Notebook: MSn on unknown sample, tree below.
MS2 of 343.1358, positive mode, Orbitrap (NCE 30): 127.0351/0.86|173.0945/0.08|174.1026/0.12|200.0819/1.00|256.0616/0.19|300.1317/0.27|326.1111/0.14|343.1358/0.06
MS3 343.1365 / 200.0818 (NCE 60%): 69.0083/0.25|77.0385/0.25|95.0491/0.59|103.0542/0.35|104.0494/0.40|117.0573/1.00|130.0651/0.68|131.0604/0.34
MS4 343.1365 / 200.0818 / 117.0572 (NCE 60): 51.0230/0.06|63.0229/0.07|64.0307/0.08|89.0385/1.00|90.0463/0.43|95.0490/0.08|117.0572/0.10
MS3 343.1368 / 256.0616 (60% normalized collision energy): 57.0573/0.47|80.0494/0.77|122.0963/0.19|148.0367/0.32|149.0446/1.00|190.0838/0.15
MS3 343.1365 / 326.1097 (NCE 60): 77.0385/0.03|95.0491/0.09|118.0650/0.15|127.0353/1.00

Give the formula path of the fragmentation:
C18H17F2N4O+, minus C7H7F2N gives C11H10N3O+
C18H17F2N4O+, minus H3N gives C18H14F2N3O+
How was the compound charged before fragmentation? [M+H]+
Which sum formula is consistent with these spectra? C18H16F2N4O
Predicted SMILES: Cc1cc(NC(=O)NCc2ccc(F)c(F)c2)nn1-c1ccccc1
